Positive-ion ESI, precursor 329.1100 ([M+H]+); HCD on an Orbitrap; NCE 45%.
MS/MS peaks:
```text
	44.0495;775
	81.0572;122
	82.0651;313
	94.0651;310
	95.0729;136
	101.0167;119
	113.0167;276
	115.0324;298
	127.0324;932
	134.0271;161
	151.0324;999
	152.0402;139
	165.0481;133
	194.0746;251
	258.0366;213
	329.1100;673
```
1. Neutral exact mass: 328.1028
2. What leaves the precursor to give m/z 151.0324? C6H14N2O2S
3. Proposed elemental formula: C13H20N4O2S2
4. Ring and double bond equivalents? 6
5. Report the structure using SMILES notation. C12CN(c3nccs3)CC1CN(S(=O)(=O)N1CCCC1)C2
